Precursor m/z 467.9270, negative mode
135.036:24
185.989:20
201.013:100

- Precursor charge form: [M+Cl]-
- Elemental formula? C14H13BrFN3O3S2
- Rings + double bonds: 9
- Substructures: amide; aniline nitrogen; sulfonamide; benzene ring; thiophene; aryl fluoride; aryl bromide
- Structural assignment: c1cc2c(cc1F)N(CCNC(=O)c1cc(Br)cs1)S(=O)(=O)N2C
- MS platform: Orbitrap ID-X
- Which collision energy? 60% (normalized)
